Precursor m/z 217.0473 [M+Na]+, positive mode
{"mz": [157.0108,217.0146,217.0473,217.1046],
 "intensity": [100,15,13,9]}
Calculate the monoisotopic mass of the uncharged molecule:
194.0579
Give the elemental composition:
C10H10O4
Instrument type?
Orbitrap ID-X
CE:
NCE 20%
